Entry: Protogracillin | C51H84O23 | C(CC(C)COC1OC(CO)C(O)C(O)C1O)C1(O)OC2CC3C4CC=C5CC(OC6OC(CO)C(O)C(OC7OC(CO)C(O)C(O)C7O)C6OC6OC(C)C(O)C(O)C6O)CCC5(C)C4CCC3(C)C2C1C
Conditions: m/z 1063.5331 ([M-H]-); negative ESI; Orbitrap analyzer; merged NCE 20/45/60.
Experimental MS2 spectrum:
- high (above 30% of base peak): 71.013 [C3H3O2-] 89.024 [C3H5O3-] 101.024 [C4H5O3-] 113.024 [C5H5O3-] 299.054
